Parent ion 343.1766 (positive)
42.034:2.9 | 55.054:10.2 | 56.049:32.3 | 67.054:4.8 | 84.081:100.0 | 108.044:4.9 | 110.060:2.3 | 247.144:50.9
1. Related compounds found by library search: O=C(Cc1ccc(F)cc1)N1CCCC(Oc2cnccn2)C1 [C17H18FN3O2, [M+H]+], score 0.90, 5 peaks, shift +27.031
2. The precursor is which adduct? [M+H]+
3. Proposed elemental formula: C18H22N4O3
4. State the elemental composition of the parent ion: C18H23N4O3+
5. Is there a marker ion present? 84.081 = tetrahydropyridinium (piperidine type)
6. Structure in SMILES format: CCOc1ccc(NC(=O)N2CCCC(Oc3ncccn3)C2)cc1
7. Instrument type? Orbitrap ID-X, MSn scans merged into one pseudo-MS2
8. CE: merged NCE 15/20/40/60
